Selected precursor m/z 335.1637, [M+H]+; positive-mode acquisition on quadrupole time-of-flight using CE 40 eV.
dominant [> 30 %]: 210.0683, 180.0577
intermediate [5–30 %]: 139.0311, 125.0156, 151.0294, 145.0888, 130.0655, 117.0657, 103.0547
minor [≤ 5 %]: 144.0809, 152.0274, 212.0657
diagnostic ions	125.0156 = chlorobenzyl
formula	C17H23ClN4O
smiles	CC(C)Cn1ncnc1CN1CCOC(c2cccc(Cl)c2)C1
